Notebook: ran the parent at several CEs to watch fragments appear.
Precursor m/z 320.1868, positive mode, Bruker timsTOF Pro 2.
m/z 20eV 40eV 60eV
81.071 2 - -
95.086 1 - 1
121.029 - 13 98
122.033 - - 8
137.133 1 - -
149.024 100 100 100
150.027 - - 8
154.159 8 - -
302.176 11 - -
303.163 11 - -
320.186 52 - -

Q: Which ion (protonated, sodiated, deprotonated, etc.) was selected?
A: [M+H]+
Q: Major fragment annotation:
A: 303.163 C18H23O4+; 302.176 C18H24NO3+; 149.024 C8H5O3+; 121.029 C7H5O2+
Q: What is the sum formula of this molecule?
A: C18H25NO4
Q: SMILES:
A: O=C(NCC(CO)CC1CCCCC1)c1ccc2c(c1)OCO2
